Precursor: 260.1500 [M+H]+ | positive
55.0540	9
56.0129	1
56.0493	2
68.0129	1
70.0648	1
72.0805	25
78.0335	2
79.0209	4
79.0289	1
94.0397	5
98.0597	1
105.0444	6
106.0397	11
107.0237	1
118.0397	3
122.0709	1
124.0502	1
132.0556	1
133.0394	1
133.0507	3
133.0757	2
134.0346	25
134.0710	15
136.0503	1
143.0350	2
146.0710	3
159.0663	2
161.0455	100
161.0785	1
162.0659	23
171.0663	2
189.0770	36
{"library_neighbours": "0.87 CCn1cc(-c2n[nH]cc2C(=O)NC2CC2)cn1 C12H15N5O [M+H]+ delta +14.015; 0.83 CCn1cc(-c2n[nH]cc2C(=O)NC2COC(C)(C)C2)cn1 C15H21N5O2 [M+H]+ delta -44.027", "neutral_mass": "259.1433", "formula": "C13H17N5O", "fragments": "189.0770 C9H9N4O+; 162.0659 C8H8N3O+; 161.0455 C7H5N4O+; 134.0710 C7H8N3+; 134.0346 C6H4N3O+; 106.0397 C5H4N3+; 72.0805 C4H10N+; 55.0540 C4H7+", "groups": "amide, pyrrolidine, pyrazole", "smiles": "n1cc(C(=O)N2CCCC2)c(-c2cnn(CC)c2)[nH]1", "instrument": "Orbitrap ID-X", "collision_energy": "NCE 60%"}
